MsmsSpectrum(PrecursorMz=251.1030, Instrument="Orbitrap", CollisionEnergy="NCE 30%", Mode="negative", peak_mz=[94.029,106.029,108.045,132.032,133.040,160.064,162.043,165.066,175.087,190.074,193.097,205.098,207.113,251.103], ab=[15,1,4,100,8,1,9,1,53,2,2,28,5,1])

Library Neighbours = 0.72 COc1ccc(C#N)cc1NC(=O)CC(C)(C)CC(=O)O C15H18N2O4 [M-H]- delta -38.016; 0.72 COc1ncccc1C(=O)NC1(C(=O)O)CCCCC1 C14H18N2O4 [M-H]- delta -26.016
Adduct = [M-H]-
Candidate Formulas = C10H18F2N2OS (-2.0 ppm), C12H16N2O4 (-2.9 ppm), C12H19ClF2O (+4.1 ppm), C12H22ClFS (-4.8 ppm), C11H19F2O2P (+4.8 ppm); 7 CHNOPSFCl formulas within 5 ppm
Formula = C12H16N2O4
Fragments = 207.113 C11H15N2O2-; 205.098 C11H13N2O2-; 175.087 C10H11N2O-; 162.043 C8H6N2O2-; 133.040 C7H5N2O-; 132.032 C7H4N2O-; 108.045 C6H6NO-; 94.029 C5H4NO-
Rdbe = 6
Smiles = CCCN(CC(=O)O)C(=O)c1cccnc1OC
